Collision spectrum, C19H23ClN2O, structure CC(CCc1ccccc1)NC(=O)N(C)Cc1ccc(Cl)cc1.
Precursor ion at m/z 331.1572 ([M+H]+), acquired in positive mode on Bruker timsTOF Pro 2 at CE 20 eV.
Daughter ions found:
strong (>30%): 125.016 [C7H6Cl+] 156.058 [C8H11ClN+] 331.157 [C19H24ClN2O+]
medium (5-30%): 91.055 [C7H7+] 199.063 [C9H12ClN2O+] 274.136
weak (<5%): 133.102 [C10H13+]
CCS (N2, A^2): 177.6
